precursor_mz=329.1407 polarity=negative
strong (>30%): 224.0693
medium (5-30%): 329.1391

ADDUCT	[M-H]-
FORMULA	C20H18N4O
PRECURSOR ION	C20H17N4O-
CLASS	Substituted pyrroles
SMILES	CC(Nc1ncnc2[nH]c(-c3ccc(O)cc3)cc12)c1ccccc1
INSTRUMENT	Orbitrap ID-X
COLLISION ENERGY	NCE 30%
